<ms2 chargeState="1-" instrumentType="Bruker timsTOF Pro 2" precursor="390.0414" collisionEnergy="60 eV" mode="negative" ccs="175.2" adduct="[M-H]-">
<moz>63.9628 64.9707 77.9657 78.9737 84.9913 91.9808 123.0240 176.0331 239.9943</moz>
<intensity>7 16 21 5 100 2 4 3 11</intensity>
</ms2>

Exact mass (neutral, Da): 391.0483. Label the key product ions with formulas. 239.9943 C7H5F3NO3S-, 84.9913 CF3O-, 77.9657 NO2S-, 64.9707 HO2S-, 63.9628 O2S-. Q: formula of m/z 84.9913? CF3O-. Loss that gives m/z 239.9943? C4H10N2O2S. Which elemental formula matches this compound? C11H16F3N3O5S2. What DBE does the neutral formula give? 4. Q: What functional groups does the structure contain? sulfonamide; benzene ring; trifluoromethyl. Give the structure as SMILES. CN(C)S(=O)(=O)NCCNS(=O)(=O)c1ccccc1OC(F)(F)F.
